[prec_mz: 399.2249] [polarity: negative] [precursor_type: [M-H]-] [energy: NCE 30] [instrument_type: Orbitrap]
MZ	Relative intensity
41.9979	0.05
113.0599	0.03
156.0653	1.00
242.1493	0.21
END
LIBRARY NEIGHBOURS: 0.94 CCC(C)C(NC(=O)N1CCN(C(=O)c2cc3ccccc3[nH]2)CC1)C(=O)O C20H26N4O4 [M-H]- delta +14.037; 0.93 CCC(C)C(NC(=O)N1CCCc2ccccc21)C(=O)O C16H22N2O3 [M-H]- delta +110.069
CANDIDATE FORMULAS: C18H32N4O6 (0.0 ppm), C16H32ClF3N6 (-1.8 ppm), C26H34ClF (-2.8 ppm), C17H36O10 (+3.3 ppm); 30 CHNOPSFCl formulas within 5 ppm
FORMULA: C18H32N4O6
FRAGMENTS: 41.9979 CNO-
DIAGNOSTIC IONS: 41.9979 = cyanate
GROUPS: carboxylic acid, urea, piperazine
SMILES: O=C(NC(C(=O)O)C(C)CC)N1CCN(C(=O)NC(C(=O)O)C(C)CC)CC1
